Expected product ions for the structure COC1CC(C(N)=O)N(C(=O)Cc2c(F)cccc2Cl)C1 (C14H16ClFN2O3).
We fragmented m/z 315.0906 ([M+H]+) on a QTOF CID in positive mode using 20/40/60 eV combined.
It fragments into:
x: [68.0502, 100.0760, 143.0060, 270.0703, 271.0685]
intensity: [4, 100, 26, 97, 4]
ion: ["C4H6N+", "C5H10NO+", "C7H5ClF+", "C13H14ClFNO2+", null]
CCS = 233.2
